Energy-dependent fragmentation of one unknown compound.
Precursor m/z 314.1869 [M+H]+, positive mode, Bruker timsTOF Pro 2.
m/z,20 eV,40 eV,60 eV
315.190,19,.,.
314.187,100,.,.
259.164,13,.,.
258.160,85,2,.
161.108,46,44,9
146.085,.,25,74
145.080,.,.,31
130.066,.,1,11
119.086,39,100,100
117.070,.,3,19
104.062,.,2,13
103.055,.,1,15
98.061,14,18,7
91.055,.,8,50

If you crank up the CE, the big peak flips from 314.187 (C18H24N3O2+) to 119.086 (C9H11+).
1. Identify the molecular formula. C18H23N3O2
2. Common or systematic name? 1-(3-{3-[(3,5-dimethylphenyl)methyl]-1,2,4-oxadiazol-5-yl}pyrrolidin-1-yl)propan-1-one
3. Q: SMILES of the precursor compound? CCC(=O)N1CCC(c2nc(Cc3cc(C)cc(C)c3)no2)C1
